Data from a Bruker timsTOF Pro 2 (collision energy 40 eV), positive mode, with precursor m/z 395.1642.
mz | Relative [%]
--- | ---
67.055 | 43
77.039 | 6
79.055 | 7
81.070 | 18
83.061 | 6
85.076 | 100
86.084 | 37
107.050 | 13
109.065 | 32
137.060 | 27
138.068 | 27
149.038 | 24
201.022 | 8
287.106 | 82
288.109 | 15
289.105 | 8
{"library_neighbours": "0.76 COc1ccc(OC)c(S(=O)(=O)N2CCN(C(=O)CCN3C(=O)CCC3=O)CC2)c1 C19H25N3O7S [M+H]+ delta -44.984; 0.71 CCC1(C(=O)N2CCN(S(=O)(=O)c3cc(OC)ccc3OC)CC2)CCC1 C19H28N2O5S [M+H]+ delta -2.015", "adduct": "[M+H]+", "neutral_mass": "394.1562", "formula": "C19H26N2O5S", "fragments": "287.106 C12H19N2O4S+, 85.076 C4H9N2+, 67.055 C5H7+", "smiles": "c1(S(=O)(=O)N2CCN(C(=O)CC3C=CCC3)CC2)cc(OC)ccc1OC"}
